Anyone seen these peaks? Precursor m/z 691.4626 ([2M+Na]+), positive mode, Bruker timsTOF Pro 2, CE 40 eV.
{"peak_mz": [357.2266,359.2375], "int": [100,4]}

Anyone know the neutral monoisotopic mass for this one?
334.2369
Anyone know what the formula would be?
C18H30N4O2
What's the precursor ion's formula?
C36H60N8NaO4+
Write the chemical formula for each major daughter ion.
357.2266 C18H30N4NaO2+
Index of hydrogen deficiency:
6
